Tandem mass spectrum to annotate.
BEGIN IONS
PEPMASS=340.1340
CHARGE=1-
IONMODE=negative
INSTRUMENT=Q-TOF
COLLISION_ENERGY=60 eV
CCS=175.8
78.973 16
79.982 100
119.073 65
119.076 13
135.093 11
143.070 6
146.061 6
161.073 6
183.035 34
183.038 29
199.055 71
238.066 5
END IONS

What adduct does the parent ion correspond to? [M-H]-
Formula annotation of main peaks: 238.066 C10H12N3O2S-; 199.055 C8H11N2O2S-; 183.035 C8H9NO2S-; 146.061 C9H8NO-; 79.982 H2NO2S-; 78.973 HNO2S-
Which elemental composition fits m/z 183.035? C8H9NO2S-
Candidate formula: C15H23N3O4S
RDBE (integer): 6
What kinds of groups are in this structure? amide, alcohol, tertiary amine, sulfonamide, benzene ring, piperidine
Deduced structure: Cc1cc(S(N)(=O)=O)cc(NC(=O)CN2CCC(O)CC2)c1C
